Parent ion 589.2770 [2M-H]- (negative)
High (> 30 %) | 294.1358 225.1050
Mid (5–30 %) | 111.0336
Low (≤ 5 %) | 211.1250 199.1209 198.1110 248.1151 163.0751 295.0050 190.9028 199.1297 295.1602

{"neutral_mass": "295.1433", "formula": "C16H17N5O", "fragments": "294.1358 C16H16N5O-; 225.1050 C14H13N2O-; 211.1250 C14H15N2-", "smiles": "O=C(c1c[nH]nn1)N1CCCCC1c1cc2ccccc2[nH]1", "instrument": "Bruker timsTOF Pro 2", "collision_energy": "60 eV", "ccs": "241.4"}
